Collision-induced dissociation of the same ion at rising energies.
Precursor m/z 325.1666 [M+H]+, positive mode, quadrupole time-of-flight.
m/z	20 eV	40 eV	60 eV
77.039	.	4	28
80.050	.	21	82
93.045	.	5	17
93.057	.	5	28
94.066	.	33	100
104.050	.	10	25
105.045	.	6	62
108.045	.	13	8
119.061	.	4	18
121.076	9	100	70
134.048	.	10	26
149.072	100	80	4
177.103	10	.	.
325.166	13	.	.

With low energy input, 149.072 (C8H9N2O+) is the prominent product ion; with high energy input, 94.066 (C6H8N+) is.
Major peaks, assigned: 177.103 C10H13N2O+; 149.072 C8H9N2O+; 134.048 C7H6N2O+; 121.076 C7H9N2+; 119.061 C7H7N2+; 108.045 C6H6NO+; 105.045 C6H5N2+; 104.050 C7H6N+
Top-ranked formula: C18H20N4O2
SMILES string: CC1CN(C(=O)C2CC2c2cnn(C)c2)c2ccccc2NC1=O
